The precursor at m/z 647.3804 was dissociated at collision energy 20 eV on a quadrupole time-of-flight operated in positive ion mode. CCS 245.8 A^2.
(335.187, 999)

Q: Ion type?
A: [2M+Na]+
Q: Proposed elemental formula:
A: C15H25FN4O2
